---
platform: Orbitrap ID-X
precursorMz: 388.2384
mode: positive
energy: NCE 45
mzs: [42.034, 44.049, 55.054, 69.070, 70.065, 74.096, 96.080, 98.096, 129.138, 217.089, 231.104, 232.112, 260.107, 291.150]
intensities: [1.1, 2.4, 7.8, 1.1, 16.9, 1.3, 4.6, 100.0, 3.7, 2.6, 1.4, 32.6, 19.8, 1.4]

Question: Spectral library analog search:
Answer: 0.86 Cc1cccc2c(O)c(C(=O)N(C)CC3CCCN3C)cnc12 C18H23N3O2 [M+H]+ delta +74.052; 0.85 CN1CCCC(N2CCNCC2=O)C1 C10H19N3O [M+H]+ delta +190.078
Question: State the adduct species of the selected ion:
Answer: [M+H]+
Question: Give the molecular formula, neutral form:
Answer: C25H29N3O
Question: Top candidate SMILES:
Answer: Cc1nc2ccccc2c(-c2ccccc2)c1CC(=O)N(C)C1CCN(C)CC1
